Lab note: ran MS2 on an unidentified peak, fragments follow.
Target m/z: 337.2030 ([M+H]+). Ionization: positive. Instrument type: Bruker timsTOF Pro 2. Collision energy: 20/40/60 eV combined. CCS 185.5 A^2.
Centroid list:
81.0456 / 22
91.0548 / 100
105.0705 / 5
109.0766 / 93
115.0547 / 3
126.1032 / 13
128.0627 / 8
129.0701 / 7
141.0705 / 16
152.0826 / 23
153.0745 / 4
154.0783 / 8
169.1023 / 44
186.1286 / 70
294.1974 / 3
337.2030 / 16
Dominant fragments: 186.1286 C13H16N+, 109.0766 C6H9N2+, 91.0548 C7H7+
Which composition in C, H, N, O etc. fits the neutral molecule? C20H24N4O
Compute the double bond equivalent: 11
functional_groups: urea; benzene ring; pyrrolidine; pyrazole
Candidate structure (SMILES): CCn1ccc(CNC(=O)N2C3C=C(c4ccccc4)CC2CC3)n1
